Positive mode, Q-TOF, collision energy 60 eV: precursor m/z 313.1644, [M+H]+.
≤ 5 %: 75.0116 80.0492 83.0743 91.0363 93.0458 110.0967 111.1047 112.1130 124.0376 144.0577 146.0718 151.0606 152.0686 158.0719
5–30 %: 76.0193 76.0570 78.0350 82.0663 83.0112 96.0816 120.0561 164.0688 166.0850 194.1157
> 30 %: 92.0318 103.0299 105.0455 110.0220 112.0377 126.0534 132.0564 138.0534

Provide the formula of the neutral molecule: C15H19F3N4. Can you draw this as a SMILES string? N#Cc1cccnc1NCCC1CCN(CC(F)(F)F)CC1. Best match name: 2-({2-[1-(2,2,2-trifluoroethyl)piperidin-4-yl]ethyl}amino)pyridine-3-carbonitrile.
